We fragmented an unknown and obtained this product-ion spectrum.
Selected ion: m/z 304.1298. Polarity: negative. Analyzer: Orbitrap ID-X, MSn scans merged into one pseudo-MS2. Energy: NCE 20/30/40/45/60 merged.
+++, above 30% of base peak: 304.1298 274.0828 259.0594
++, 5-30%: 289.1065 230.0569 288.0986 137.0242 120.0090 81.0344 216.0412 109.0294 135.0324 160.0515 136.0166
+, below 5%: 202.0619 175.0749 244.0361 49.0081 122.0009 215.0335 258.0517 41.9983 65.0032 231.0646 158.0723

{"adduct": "[M-H]-", "neutral_mass": "305.1376", "precursor_ion": "C15H18N3O4-", "fragments": "289.1065 C14H15N3O4-, 288.0986 C14H14N3O4-, 274.0828 C13H12N3O4-, 41.9983 CNO-", "neutral_losses": "CH3 (a methyl radical) to 289.1065", "diagnostic_ions": "41.9983 = cyanate", "formula": "C15H19N3O4", "rdbe": "8", "groups": "amide; methoxy; benzene ring; pyrazole", "smiles": "Cc1cc(NC(=O)c2cc(OC)c(OC)c(OC)c2)n(C)n1"}
